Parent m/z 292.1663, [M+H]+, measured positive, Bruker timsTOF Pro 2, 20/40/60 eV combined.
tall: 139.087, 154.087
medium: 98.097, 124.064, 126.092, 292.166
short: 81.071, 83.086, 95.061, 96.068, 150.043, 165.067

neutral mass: 291.1583
precursor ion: C15H22N3O3+
fragments: 154.087 C8H12NO2+; 139.087 C7H11N2O+; 126.092 C7H12NO+
formula: C15H21N3O3
rdbe: 7
groups: amide; lactam; methoxy; pyridine
name: N-(6-methoxy-2-methylpyridin-3-yl)-2-(2-oxoazepan-3-yl)acetamide
smiles: COc1ccc(NC(=O)CC2CCCCNC2=O)c(C)n1
